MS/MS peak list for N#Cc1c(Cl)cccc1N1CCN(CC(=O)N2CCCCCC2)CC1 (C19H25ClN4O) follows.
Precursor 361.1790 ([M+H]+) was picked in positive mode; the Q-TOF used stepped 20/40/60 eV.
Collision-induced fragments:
234.080[100],
191.038[100],
361.180[90],
163.007[33],
219.057[22],
156.068[11]
Ion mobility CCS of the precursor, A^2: 193.3
